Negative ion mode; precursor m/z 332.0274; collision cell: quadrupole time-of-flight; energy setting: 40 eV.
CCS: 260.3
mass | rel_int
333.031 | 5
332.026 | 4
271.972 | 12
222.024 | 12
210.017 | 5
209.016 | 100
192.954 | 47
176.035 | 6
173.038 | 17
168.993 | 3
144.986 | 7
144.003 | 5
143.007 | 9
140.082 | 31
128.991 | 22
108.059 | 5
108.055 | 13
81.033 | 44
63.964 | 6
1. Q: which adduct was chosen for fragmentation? [M-H]-
2. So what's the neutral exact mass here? 333.0350
3. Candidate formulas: C11H13FN3O4PS (-0.5 ppm), C12H13ClFN3O3S (-1.0 ppm), C11H10F2N3O5P (+6.2 ppm), C16H4F5N3 (+6.4 ppm); 93 CHNOPSFCl formulas within 10 ppm
4. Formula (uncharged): C12H13ClFN3O3S
5. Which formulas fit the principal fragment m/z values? 271.972 C9H4ClFN3O2S-, 192.954 C6H3ClFO2S-, 140.082 C6H10N3O-, 128.991 C6H3ClF-, 108.055 C5H6N3-, 63.964 O2S-
6. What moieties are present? methoxy, sulfonamide, benzene ring, pyrazole, aryl fluoride, aryl chloride
7. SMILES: c1cc(NS(=O)(=O)c2cc(F)ccc2Cl)nn1CCOC
